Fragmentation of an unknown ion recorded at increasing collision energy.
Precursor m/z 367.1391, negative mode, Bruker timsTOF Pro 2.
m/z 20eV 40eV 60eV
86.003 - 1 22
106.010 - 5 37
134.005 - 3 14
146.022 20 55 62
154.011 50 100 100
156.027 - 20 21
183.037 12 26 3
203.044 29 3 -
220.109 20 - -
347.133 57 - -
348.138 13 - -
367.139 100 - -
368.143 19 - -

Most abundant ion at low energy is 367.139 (C17H18F3N4O2-); at high energy it is 154.011 (C7H2F2NO-).
So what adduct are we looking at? [M-H]-. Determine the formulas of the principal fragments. 347.133 C17H17F2N4O2-, 220.109 C11H14N3O2-, 203.044 C8H6F3N2O-, 183.037 C8H5F2N2O-, 154.011 C7H2F2NO-, 146.022 C6H3F3N-, 134.005 C7HFNO-, 106.010 C6HFN-. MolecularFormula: C17H19F3N4O2. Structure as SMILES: Cc1nn(C)c(C)c1CCC(=O)NCC(=O)Nc1ccc(F)c(F)c1F.
